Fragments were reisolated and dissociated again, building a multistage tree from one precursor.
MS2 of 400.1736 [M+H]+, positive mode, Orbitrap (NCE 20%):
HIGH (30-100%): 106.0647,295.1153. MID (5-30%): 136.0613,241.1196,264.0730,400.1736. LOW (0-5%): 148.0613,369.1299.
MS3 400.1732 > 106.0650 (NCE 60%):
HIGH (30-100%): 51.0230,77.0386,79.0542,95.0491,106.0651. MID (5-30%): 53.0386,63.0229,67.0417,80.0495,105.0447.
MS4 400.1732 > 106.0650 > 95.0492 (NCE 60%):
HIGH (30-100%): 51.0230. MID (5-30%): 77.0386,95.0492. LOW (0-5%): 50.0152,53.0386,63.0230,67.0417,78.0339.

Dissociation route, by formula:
C18H22N7O4+ -(C11H14N6O4)-> C7H8N+
{"formula": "C18H21N7O4", "smiles": "CNC(=O)C1OC(n2cnc3c(NCc4ccc(N)cc4)ncnc32)C(O)C1O", "name": "Ab-meca"}
